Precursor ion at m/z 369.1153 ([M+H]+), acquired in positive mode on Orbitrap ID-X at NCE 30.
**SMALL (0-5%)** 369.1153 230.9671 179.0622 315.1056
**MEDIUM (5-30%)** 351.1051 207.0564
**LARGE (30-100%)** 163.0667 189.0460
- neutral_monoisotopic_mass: 368.1085
- State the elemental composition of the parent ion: C19H15F2N4O2+
- Fragment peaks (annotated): 351.1051 C19H13F2N4O+; 207.0564 C10H8FN2O2+; 189.0460 C10H6FN2O+; 163.0667 C9H8FN2+
- Ion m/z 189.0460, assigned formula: C10H6FN2O+
- Annotated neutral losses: H2O (water) to 351.1051
- What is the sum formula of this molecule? C19H14F2N4O2
- rdbe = 14
- Groups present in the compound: amide; benzene ring; pyrazole; aryl fluoride
- What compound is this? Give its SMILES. O=C(C=C)Nc1cc(NC(=O)c2cnn(-c3ccccc3F)c2)ccc1F
